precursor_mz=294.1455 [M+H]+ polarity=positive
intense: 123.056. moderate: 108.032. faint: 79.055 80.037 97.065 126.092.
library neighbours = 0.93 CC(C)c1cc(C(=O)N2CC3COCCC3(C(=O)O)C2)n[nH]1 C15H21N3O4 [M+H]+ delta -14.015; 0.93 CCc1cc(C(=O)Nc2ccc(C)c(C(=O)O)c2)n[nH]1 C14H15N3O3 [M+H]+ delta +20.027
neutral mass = 293.1376
formula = C14H19N3O4
fragments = 123.056 C6H7N2O+; 108.032 C5H4N2O+
rdbe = 7
name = (3aS,7aS)-2-(5-ethyl-1H-pyrazole-3-carbonyl)-octahydropyrano[3,4-c]pyrrole-7a-carboxylic acid
smiles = CCc1cc(C(=O)N2CC3COCCC3(C(=O)O)C2)n[nH]1
instrument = Bruker timsTOF Pro 2
collision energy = 60 eV
ccs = 168.2
